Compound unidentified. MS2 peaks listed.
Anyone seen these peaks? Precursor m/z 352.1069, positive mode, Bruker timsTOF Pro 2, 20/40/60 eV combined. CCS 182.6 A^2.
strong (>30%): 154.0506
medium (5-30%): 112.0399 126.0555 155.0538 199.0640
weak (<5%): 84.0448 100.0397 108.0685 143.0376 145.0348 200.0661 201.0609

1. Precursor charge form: [M+H]+
2. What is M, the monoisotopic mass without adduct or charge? 351.0986
3. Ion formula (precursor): C16H19ClN3O4+
4. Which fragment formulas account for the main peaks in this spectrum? 199.0640 C9H12ClN2O+; 154.0506 C7H8NO3+; 126.0555 C6H8NO2+
5. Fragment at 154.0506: C7H8NO3+
6. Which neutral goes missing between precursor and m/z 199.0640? C7H7NO3
7. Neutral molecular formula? C16H18ClN3O4
8. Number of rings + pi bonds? 9
9. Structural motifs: amide; imide; benzene ring; aryl chloride
10. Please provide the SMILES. CCC(=O)Nc1ccc(Cl)c(NC(=O)CCN2C(=O)CCC2=O)c1
